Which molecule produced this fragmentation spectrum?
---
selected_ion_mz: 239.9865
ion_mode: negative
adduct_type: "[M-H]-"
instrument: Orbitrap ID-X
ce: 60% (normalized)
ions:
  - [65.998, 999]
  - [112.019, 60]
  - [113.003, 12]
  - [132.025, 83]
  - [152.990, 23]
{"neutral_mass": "240.9942", "precursor_ion": "C10H4ClFNO3-", "fragments": "132.025 C8H3FN-; 65.998 C3NO-", "formula": "C10H5ClFNO3", "rdbe": "8", "groups": "carboxylic acid; benzene ring; aryl fluoride; aryl chloride", "smiles": "O=C(O)c1cnoc1-c1ccc(F)cc1Cl", "name": "5-(2-chloro-4-fluorophenyl)-1,2-oxazole-4-carboxylic acid"}
